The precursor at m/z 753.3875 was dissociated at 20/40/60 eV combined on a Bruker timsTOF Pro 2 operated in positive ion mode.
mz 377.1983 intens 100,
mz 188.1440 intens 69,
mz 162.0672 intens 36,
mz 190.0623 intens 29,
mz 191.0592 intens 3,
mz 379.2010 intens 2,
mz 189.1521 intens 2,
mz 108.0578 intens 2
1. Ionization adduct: [2M+H]+
2. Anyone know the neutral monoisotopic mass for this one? 376.1899
3. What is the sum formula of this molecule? C22H24N4O2
4. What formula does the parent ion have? C44H49N8O4+
5. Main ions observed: 377.1983 C22H25N4O2+, 188.1440 C13H18N+, 162.0672 C8H8N3O+
6. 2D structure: Cc1[nH]c2ccnn2c(=O)c1CC(=O)N1c2ccccc2C2(C)CCCCC12
